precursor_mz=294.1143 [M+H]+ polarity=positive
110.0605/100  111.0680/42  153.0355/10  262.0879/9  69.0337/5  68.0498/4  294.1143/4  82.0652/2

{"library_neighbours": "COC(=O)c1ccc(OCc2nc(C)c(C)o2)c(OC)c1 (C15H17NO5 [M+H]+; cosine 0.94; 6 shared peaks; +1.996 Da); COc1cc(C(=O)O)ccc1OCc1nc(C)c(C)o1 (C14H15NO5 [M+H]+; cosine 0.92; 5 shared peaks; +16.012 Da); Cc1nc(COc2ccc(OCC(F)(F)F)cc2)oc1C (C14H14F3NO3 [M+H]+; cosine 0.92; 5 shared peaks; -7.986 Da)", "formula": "C15H16FNO4", "precursor_ion": "C15H17FNO4+", "rdbe": "8", "smiles": "COC(=O)c1cc(F)c(C)c(OCc2nc(C)c(C)o2)c1", "instrument": "Bruker timsTOF Pro 2", "collision_energy": "20/40/60 eV combined", "ccs": "168.1"}
